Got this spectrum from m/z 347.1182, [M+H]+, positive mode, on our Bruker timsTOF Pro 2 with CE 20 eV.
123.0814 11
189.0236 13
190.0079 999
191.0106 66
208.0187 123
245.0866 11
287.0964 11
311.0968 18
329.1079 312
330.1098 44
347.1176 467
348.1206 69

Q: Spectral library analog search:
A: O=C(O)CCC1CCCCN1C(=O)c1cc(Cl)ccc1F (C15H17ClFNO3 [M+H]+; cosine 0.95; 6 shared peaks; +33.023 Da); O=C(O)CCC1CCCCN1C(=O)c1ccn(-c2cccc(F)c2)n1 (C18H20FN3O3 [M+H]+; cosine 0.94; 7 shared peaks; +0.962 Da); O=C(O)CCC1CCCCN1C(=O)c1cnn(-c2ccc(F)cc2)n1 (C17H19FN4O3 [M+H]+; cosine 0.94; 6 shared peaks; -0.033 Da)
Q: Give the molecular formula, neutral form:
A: C16H18N4O3S
Q: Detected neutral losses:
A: H2O (water) to 329.1079
Q: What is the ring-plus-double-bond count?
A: 10
Q: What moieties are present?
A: carboxylic acid; amide; piperidine; thiazole; pyrimidine
Q: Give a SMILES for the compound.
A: O=C(O)CCC1CCCCN1C(=O)c1csc(-c2ncccn2)n1
